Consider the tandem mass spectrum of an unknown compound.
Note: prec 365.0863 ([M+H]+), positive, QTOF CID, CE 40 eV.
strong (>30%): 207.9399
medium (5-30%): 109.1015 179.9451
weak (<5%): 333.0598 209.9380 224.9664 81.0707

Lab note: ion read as [M+H]+, so M = 365.0863 - 1.0073 = 364.0790 Da.
The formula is C17H21BrN2O2 (+1.1 ppm, RDBE 8).
Can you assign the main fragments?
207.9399 C8H3BrNO+, loss of C9H19NO
179.9451 C7H3BrN+, loss of C10H19NO2
109.1015 C8H13+, loss of C9H9BrN2O2
Solution: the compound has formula C17H21BrN2O2 and SMILES CCCC1(COC)CCCN1C(=O)c1cccc(C#N)c1Br.
